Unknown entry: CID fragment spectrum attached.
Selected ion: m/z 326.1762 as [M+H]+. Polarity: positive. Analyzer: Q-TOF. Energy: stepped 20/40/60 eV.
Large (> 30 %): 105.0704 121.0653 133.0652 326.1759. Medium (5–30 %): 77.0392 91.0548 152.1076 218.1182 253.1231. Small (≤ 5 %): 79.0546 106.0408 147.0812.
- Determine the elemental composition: C20H23NO3
- Notes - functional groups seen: amide, methoxy, benzene ring
- Putative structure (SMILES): COc1cccc(CN(C)C(=O)CC2CCOc3ccccc32)c1
